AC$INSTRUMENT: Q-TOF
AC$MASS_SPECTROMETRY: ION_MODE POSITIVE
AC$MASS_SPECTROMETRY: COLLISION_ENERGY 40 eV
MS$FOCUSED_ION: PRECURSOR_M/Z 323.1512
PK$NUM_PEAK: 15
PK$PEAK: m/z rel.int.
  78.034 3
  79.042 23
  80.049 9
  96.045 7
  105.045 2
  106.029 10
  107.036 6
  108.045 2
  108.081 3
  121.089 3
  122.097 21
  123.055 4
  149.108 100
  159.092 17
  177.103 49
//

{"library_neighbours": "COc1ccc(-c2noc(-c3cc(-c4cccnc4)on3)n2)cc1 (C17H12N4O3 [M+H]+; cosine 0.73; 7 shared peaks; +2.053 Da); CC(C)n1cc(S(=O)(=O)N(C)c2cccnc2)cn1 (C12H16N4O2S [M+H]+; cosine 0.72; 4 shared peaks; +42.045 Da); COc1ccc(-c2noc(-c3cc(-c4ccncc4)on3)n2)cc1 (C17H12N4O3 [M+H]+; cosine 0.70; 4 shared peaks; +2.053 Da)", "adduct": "[M+H]+", "formula": "C18H18N4O2", "fragments": "177.103 C10H13N2O+; 159.092 C10H11N2+; 149.108 C9H13N2+; 123.055 C6H7N2O+; 106.029 C6H4NO+; 96.045 C5H6NO+; 80.049 C5H6N+; 79.042 C5H5N+", "smiles": "CC(C)C(NC(=O)c1ccncc1)c1nc(-c2ccccc2)no1"}
